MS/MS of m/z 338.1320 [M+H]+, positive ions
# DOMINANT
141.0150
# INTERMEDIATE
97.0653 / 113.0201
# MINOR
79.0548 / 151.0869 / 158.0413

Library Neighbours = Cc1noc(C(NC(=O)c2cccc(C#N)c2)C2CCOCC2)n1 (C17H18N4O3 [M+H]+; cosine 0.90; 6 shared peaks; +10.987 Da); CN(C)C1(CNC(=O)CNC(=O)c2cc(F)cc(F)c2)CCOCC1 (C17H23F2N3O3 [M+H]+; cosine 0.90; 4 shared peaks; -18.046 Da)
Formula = C16H17F2N3O3
Precursor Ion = C16H18F2N3O3+
Fragments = 158.0413 C7H6F2NO+, 141.0150 C7H3F2O+, 113.0201 C6H3F2+, 97.0653 C6H9O+
Groups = amide, benzene ring, aryl fluoride
Smiles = Cc1noc(C(NC(=O)c2cc(F)ccc2F)C2CCOCC2)n1
Instrument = Bruker timsTOF Pro 2
Collision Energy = 40 eV
Ccs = 177.3
